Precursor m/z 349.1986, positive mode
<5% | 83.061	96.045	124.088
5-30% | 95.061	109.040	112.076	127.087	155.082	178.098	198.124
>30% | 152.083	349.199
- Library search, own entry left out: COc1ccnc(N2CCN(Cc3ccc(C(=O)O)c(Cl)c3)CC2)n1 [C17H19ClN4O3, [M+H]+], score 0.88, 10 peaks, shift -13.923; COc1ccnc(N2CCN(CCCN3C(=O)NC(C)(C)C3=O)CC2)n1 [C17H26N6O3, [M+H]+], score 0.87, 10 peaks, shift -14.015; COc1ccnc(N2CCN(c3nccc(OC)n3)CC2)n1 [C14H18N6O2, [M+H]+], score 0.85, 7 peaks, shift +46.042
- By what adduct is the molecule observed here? [M+H]+
- Possible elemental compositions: C16H29F5S (+0.9 ppm), C16H24N6O3 (+1.0 ppm), C13H25FN6O4 (-2.3 ppm); 34 CHNOPSFCl formulas within 10 ppm
- What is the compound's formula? C16H24N6O3
- Major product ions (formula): 178.098 C9H12N3O+; 155.082 C7H11N2O2+; 152.083 C7H10N3O+; 127.087 C6H11N2O+; 109.040 C5H5N2O+
- Loss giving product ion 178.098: C7H13N3O2
- Canonical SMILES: COc1ccnc(N2CCN(CCN3C(=O)NC(C)(C)C3=O)CC2)n1
- Instrument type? Bruker timsTOF Pro 2
- Energy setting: 20/40/60 eV combined
- Collision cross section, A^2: 187.3
